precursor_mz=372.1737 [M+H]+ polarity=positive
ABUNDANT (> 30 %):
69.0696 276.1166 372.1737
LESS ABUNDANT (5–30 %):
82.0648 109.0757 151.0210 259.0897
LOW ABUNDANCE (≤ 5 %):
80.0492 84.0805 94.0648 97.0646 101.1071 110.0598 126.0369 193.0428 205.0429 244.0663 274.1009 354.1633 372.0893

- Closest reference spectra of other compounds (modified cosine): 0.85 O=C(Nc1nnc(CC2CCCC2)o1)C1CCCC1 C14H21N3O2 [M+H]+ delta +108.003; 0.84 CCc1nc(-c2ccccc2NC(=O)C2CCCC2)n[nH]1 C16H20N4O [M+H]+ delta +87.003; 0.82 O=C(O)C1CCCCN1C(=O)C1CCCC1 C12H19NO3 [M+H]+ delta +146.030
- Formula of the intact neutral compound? C20H25N3O2S
- Enter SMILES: COc1ccccc1-c1nnc(C2CCN(C(=O)C3CCCC3)CC2)s1
- Instrument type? Orbitrap ID-X
- Energy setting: merged NCE 20/30/60
